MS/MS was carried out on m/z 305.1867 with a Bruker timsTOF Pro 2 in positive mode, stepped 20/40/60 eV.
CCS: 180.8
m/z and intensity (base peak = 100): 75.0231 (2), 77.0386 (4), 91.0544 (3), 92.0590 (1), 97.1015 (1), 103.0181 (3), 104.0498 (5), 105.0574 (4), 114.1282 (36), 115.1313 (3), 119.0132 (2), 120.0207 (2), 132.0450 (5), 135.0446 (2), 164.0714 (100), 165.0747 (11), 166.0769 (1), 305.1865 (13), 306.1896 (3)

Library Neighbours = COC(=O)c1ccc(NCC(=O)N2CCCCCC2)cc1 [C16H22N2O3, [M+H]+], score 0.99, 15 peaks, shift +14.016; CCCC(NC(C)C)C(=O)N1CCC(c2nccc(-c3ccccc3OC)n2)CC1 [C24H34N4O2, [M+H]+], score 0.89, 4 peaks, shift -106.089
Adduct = [M+H]+
Candidate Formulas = C17H24N2O3 (+2.4 ppm), C16H29ClO3 (-3.6 ppm), C15H21FN6 (-5.8 ppm), C12H24F4N2O2 (+6.7 ppm); 15 CHNOPSFCl formulas within 10 ppm
Formula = C17H24N2O3
Precursor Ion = C17H25N2O3+
Fragments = 164.0714 C9H10NO2+; 132.0450 C8H6NO+; 114.1282 C7H16N+; 105.0574 C7H7N+; 104.0498 C7H6N+; 91.0544 C7H7+; 77.0386 C6H5+
Diagnostic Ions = 77.0386 = phenyl
Smiles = COC(=O)c1ccc(NCC(=O)N2CC(C)CC(C)C2)cc1
